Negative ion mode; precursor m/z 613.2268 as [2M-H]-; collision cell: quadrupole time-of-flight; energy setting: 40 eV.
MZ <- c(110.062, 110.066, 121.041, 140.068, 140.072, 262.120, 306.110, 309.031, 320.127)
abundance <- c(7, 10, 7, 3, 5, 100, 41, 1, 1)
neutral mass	307.1168
precursor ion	C28H33N6O10-
fragments	306.110 C14H16N3O5-, 262.120 C13H16N3O3-, 140.072 C7H10NO2-, 121.041 C6H5N2O-, 110.062 C6H8NO-
formula	C14H17N3O5
rdbe	8
groups	carboxylic acid, amide, pyridine
smiles	c1ccc(C(=O)O)nc1C(=O)NC1(CC(N)=O)CCOCC1
